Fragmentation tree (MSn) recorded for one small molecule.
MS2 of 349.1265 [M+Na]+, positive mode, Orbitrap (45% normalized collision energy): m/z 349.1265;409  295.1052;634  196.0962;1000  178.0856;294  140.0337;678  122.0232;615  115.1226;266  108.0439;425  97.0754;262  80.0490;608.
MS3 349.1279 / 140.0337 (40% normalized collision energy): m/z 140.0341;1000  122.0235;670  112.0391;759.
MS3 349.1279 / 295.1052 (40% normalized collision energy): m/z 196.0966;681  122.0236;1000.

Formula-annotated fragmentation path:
C17H18N4NaO3+, minus C2H2N2 gives C15H16N2NaO3+
{"formula": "C17H18N4O3", "smiles": "c1ccc(=O)n(Cc2noc(-c3cccn(CC(C)C)c3=O)n2)c1"}
